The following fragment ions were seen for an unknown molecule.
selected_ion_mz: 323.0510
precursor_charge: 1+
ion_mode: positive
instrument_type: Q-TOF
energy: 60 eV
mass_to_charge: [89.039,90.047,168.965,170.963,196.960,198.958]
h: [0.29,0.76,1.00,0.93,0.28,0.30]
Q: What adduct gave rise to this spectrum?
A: [M+H]+
Q: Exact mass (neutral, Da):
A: 322.0429
Q: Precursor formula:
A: C13H16BrN4O+
Q: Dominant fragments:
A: 196.960 C8H6BrO+; 168.965 C7H6Br+; 90.047 C7H6+; 89.039 C7H5+
Q: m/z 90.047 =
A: C7H6+
Q: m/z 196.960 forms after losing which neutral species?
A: C5H10N4
Q: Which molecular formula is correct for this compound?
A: C13H15BrN4O
Q: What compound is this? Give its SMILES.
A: Cc1c(Br)cccc1C(=O)NCCn1cnnc1C
